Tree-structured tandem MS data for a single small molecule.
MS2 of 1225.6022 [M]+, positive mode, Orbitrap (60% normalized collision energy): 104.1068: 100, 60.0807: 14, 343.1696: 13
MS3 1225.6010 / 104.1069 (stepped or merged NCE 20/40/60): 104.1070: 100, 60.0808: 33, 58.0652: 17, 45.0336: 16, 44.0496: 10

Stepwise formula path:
C63H85N8O17+, minus C58H71N7O16 gives C5H14NO+
formula	C63H85N8O17+
smiles	CCCCCOc1ccc(-c2ccc(-c3ccc(C(=O)NC4CC(O)C(OCC[N+](C)(C)C)NC(=O)C5C(O)C(C)CN5C(=O)C(C(C)O)NC(=O)C(C(O)C(O)c5ccc(O)cc5)NC(=O)C5CC(O)CN5C(=O)C(C(C)O)NC4=O)cc3)cc2)cc1
name	Rezafungin
